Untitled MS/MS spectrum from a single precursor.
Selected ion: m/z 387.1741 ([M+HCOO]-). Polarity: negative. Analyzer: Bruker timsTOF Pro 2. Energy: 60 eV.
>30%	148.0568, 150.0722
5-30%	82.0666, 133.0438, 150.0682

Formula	C17H24F2N2O3
Name	N-[2-(2,4-difluorophenyl)propyl]-3-(2-hydroxypropyl)morpholine-4-carboxamide
Smiles	C1(CC(C)O)COCCN1C(=O)NCC(C)c1ccc(F)cc1F
